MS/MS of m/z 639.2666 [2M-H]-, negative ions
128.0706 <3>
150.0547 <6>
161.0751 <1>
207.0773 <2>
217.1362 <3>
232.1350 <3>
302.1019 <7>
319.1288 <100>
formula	C16H20N2O5
fragments	319.1288 C16H19N2O5-, 302.1019 C16H16NO5-, 232.1350 C14H18NO2-, 150.0547 C8H8NO2-
name	1-{2-[4-(carbamoylmethyl)phenoxy]acetyl}-3-methylpyrrolidine-3-carboxylic acid
smiles	C1(C)(C(=O)O)CCN(C(=O)COc2ccc(CC(N)=O)cc2)C1
instrument	Bruker timsTOF Pro 2
collision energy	20/40/60 eV combined
ccs	239.3
